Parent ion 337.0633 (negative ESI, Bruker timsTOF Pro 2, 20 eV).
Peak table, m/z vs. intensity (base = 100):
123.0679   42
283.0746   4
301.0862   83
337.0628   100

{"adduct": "[M-H]-", "neutral_mass": "338.0701", "formula": "C15H16Cl2N4O", "fragments": "301.0862 C15H14ClN4O-; 283.0746 C15H12ClN4-; 123.0679 C5H7N4-", "smiles": "CC(Cc1ccc(Cl)cc1Cl)C(=O)NCc1nccc(N)n1", "name": "N-[(4-aminopyrimidin-2-yl)methyl]-3-(2,4-dichlorophenyl)-2-methylpropanamide"}
